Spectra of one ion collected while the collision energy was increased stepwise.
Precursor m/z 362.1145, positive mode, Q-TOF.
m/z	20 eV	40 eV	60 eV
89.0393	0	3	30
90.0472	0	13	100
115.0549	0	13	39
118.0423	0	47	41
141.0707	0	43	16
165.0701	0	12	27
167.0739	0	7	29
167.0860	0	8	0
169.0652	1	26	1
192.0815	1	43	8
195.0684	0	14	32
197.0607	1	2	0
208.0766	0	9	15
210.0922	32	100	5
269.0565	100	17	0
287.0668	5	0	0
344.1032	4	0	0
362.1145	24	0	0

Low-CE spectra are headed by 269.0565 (C14H9N2O4+); high-CE spectra are headed by 90.0472 (C7H6+).
- Note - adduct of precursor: [M+H]+
- Elemental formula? C20H15N3O4
- Please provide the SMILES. c1(C(=O)Nc2ccccc2)cccc(Cn2nc(-c3ccco3)oc2=O)c1
